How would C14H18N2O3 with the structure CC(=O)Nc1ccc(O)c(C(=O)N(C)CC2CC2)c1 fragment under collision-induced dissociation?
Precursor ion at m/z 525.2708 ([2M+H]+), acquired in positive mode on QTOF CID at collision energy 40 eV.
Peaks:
mz: [263.1400, 178.0501, 86.0963, 209.0928]
intensity: [100, 38, 19, 4]
